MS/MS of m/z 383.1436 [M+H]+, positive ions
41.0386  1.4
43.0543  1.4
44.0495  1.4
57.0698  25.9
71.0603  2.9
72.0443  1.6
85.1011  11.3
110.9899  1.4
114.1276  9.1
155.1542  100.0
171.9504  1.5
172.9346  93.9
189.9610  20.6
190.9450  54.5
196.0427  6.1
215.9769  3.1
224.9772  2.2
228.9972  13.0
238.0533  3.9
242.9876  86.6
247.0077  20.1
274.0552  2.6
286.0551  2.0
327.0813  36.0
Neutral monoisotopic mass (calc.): 382.1368
What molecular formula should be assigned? C17H27BrN4O
Hydrogen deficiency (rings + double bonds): 6
What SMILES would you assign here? CCC(CC)CN(CCC#N)C(=O)c1nn(C(C)(C)C)cc1Br
Instrument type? Orbitrap ID-X
Which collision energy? NCE 30
